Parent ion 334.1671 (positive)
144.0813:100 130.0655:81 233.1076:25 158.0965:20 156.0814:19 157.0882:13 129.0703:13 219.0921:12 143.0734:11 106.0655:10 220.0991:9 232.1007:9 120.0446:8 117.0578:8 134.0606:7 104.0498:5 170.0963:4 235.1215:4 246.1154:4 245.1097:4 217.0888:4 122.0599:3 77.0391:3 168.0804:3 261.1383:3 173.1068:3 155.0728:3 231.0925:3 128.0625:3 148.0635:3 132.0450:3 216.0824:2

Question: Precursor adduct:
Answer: [M+H]+
Question: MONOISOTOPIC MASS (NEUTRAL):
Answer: 333.1590
Question: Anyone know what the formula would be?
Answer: C19H19N5O
Question: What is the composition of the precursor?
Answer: C19H20N5O+
Question: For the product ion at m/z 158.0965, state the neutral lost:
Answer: C8H8N4O
Question: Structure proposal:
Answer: [nH]1cc(CCCNC(=O)Cn2nnc3ccccc32)c2ccccc12
Question: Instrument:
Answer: Bruker timsTOF Pro 2
Question: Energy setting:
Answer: 40 eV
Question: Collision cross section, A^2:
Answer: 173.1
